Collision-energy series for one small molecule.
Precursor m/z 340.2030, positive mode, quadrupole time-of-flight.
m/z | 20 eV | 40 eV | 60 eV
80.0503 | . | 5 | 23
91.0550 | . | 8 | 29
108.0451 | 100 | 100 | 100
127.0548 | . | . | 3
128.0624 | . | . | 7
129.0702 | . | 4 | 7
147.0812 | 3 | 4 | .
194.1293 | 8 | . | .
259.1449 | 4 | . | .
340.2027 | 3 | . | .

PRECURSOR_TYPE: [M+H]+. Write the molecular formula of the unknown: C20H25N3O2. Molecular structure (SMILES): Cn1cccc1C(=O)N1CCN(C(=O)CCCc2ccccc2)CC1.
